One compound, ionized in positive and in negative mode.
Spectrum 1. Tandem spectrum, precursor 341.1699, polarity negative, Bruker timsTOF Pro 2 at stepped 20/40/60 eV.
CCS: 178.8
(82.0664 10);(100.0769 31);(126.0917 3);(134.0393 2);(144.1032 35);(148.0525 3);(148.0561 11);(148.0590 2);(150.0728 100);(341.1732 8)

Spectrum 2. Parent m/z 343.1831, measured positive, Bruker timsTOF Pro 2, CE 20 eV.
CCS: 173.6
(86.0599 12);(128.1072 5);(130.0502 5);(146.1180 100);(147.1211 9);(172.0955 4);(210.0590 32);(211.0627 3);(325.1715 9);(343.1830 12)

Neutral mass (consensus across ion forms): 342.1772 from 341.1699 as [M-H]-; 342.1758 from 343.1831 as [M+H]+
{"formula": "C17H24F2N2O3", "fragments": "from the [M-H]- precursor, 150.0728 C9H9FN-; 148.0561 C9H7FN-; 144.1032 C7H14NO2-; 100.0769 C5H10NO-; 82.0664 C5H8N-", "smiles": "CC(O)CC1COCCN1C(=O)NCC(C)c1ccc(F)cc1F"}
